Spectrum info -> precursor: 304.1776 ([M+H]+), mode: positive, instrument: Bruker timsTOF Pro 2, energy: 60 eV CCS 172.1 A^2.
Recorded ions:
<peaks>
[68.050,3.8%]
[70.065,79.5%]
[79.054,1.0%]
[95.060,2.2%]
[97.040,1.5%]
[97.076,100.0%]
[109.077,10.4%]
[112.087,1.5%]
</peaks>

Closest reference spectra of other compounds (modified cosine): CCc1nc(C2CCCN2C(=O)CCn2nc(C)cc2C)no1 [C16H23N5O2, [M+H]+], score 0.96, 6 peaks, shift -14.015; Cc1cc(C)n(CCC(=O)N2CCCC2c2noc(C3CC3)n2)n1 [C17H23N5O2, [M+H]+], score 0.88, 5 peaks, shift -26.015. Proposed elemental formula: C15H21N5O2. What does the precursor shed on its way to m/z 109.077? C9H13N3O2. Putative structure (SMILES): c1(C)cc(C)nn1CCC(=O)N1CCCC1c1noc(C)n1.
